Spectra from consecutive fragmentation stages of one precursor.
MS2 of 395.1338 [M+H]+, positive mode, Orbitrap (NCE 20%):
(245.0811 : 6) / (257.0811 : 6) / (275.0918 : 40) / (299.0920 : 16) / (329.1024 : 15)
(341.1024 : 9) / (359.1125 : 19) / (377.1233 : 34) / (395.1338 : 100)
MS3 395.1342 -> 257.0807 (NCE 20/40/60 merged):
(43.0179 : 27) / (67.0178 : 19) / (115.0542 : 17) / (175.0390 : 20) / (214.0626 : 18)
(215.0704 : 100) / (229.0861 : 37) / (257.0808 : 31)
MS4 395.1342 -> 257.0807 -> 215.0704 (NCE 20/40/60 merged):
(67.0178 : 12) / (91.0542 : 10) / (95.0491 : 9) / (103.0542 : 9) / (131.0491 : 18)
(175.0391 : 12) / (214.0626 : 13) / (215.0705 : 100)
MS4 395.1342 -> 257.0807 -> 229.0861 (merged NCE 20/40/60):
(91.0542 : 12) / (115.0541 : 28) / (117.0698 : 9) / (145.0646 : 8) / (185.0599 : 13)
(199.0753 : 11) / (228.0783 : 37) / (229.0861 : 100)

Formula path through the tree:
C19H23O9+ -(C4H10O5)-> C15H13O4+ -(C2H2O)-> C13H11O3+
C19H23O9+ -(C4H10O5)-> C15H13O4+ -(CO)-> C14H13O3+
1. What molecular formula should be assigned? C19H22O9
2. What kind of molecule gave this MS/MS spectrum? Organic oxygen compounds > Organooxygen compounds > Carbohydrates and carbohydrate conjugates
3. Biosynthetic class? Polyketides; Chromanes
4. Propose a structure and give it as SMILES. C1(O)C(CO)OC(c2c(O)cc(C)c3c(=O)cc(CC(C)=O)oc23)C(O)C1O
5. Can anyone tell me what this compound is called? Aloeresin B
6. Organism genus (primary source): Aloe
